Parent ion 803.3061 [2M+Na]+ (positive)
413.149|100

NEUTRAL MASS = 390.1580
FORMULA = C23H22N2O4
RDBE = 14
INSTRUMENT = Bruker timsTOF Pro 2
COLLISION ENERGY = 40 eV
CCS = 264.9
